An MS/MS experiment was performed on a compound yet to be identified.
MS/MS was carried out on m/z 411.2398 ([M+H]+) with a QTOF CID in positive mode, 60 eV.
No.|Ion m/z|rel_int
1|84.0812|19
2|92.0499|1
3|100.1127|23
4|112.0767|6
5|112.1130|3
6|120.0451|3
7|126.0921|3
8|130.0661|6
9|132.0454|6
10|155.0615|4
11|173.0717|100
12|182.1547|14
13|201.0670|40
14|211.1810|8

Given [M+H]+, one obtains M = 411.2398 - 1.0073 = 410.2325 Da.
The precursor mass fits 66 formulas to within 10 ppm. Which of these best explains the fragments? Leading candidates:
C16H30N10OS +0.1 ppm, 100%
C23H30N4O3 +1.8 ppm, 100%
C18H31ClN8O +3.9 ppm, 98%
C17H31N8O2P +4.3 ppm, 100%
C16H27FN10O2 +5.5 ppm, 100%
Tie-break: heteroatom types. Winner C23H30N4O3 (+1.8 ppm, RDBE 11); runner-up C16H30N10OS needs more element kinds.
Breaking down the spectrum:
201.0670 C11H9N2O2+, loss of C12H22N2O
182.1547 C11H20NO+, loss of C12H11N3O2
173.0717 C10H9N2O+, loss of C13H22N2O2
100.1127 C6H14N+, loss of C17H17N3O3
84.0812 C5H10N+, loss of C18H21N3O3; tetrahydropyridinium (piperidine type)
Correct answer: O=C(CCc1nc2ccccc2c(=O)[nH]1)N1CCC(C(=O)N2CCCCCC2)CC1 with formula C23H30N4O3
